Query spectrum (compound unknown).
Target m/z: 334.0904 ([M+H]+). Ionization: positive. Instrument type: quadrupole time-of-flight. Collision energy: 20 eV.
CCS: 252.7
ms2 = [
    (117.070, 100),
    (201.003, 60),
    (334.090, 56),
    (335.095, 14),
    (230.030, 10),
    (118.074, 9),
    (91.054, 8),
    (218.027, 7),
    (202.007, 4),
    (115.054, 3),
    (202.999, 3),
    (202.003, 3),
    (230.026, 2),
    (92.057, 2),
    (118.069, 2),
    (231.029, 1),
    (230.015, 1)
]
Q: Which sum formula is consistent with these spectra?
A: C17H16FNO3S
Q: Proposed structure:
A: CS(=O)(=O)c1ccc(F)c(C(=O)NCC2Cc3ccccc32)c1
